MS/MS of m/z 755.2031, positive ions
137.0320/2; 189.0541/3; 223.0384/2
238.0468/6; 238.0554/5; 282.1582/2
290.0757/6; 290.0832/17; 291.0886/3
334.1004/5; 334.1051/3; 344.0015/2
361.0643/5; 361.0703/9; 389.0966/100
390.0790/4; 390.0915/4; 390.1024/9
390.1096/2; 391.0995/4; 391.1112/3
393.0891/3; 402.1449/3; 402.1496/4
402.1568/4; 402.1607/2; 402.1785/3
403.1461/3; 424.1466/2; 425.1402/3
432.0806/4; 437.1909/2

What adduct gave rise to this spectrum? [2M+Na]+. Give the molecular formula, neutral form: C17H22N2O3S2. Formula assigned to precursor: C34H44N4NaO6S4+. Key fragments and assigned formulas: 389.0966 C17H22N2NaO3S2+. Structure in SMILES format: COc1cc(C)c(S(=O)(=O)NC2(c3nc(C)cs3)CCC2)cc1C. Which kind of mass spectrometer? Bruker timsTOF Pro 2. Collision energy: 60 eV. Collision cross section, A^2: 266.9.
